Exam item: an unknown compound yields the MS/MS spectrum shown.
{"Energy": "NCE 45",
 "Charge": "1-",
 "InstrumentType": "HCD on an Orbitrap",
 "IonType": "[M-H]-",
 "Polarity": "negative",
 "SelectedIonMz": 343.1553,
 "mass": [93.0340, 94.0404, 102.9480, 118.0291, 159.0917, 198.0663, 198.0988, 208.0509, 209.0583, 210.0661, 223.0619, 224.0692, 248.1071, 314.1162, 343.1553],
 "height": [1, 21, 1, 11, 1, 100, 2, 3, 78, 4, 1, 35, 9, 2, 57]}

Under [M-H]-, neutral M equals 343.1553 + 1.0073 = 344.1626 Da.
Searched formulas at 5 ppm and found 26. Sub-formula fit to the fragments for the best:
C11H18F2N10O -2.1 ppm, 61%
C13H21F5N4O -2.8 ppm, 56%
C21H20N4O -3.3 ppm, 99%
C13H22ClFN8 -4.1 ppm, 95%
C15H24F4O4 +4.4 ppm, 69%
Fragment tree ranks C21H20N4O first (-3.3 ppm, RDBE 14).
Fragment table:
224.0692 C12H8N4O-, loss of C9H11
210.0661 C12H8N3O-, loss of C9H11N
209.0583 C12H7N3O-, loss of C9H12N
Fragment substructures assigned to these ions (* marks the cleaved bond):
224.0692 *Nc1c(-c2ccccc2O)nc2cnccn12
210.0661 *c1c(-c2ccccc2O)nc2cnccn12
209.0583 *c1c(-c2ccccc2O)nc2cnccn12
Spectrum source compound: CCc1cccc(C)c1Nc1c(-c2ccccc2O)nc2cnccn12, C21H20N4O.
